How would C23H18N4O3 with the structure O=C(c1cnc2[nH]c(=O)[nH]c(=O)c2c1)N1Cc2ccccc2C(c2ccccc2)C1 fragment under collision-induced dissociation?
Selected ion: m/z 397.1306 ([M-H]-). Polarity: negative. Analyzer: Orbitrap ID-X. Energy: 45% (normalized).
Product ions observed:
strong (>30%): 41.998 [CNO-] 354.125 397.131 [C23H17N4O3-]
medium (5-30%): 312.105 219.114 119.025
weak (<5%): 147.020 [C7H3N2O2-] 284.108 162.030 [C7H4N3O2-] 307.087
